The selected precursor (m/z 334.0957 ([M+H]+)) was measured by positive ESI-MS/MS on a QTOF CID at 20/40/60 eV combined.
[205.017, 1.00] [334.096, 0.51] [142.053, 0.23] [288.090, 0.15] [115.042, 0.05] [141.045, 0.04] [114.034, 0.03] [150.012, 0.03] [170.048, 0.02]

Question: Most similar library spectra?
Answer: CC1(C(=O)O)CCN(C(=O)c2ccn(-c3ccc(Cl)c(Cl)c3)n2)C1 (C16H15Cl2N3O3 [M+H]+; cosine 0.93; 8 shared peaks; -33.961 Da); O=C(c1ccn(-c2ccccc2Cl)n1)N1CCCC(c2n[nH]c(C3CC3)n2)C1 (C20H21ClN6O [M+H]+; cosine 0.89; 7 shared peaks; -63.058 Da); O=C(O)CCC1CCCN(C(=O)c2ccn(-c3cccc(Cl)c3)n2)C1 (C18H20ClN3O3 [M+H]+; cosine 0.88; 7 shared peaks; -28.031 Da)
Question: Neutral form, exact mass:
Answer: 333.0880
Question: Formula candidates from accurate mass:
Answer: C16H16ClN3O3 (+1.2 ppm), C11H19ClF3N3OS (-1.6 ppm), C10H17F2NO9 (+3.9 ppm), C8H21Cl2N7OS (-6.3 ppm); 74 CHNOPSFCl formulas within 10 ppm
Question: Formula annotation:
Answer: C16H16ClN3O3
Question: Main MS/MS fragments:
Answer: 288.090 C15H15ClN3O+; 205.017 C10H6ClN2O+; 141.045 C9H5N2+
Question: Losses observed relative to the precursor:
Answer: CH2O2 (formic acid (or H2O + CO)) to 288.090
Question: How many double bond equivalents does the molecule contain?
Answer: 10
Question: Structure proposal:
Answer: CC1(C(=O)O)CCN(C(=O)c2ccn(-c3cccc(Cl)c3)n2)C1
Question: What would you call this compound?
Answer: 1-[1-(3-chlorophenyl)-1H-pyrazole-3-carbonyl]-3-methylpyrrolidine-3-carboxylic acid
